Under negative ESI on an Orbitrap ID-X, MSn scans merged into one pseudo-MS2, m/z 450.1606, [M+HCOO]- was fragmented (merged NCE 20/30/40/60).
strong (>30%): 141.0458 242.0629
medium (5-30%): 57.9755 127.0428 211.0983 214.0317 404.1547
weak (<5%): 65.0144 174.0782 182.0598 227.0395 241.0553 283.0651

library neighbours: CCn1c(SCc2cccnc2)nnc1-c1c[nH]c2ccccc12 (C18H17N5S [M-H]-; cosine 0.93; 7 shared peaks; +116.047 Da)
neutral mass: 405.1623
formula: C22H23N5OS
fragments: 404.1547 C22H22N5OS-; 241.0553 C12H9N4S-; 214.0317 C10H6N4S-; 211.0983 C12H11N4-; 57.9755 CNS-
rdbe: 14
groups: amide; thioether; benzene ring; indole
smiles: CCn1c(SCC(=O)NCCc2ccccc2)nnc1-c1c[nH]c2ccccc12
